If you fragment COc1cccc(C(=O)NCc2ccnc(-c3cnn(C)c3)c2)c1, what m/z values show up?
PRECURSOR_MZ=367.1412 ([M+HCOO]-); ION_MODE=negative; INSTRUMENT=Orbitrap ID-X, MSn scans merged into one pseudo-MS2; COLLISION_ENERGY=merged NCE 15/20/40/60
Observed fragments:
strong (above 30% of base peak)	44.998 321.136 [C18H17N4O2-]
medium (5-30%)	92.027 [C6H4O-] 116.038 [C7H4N2-] 131.062 158.072 [C9H8N3-] 305.104 [C17H13N4O2-]
weak (below 5%)	41.998 [CNO-] 115.030 [C7H3N2-] 186.067 [C10H8N3O-] 213.078 [C11H9N4O-]
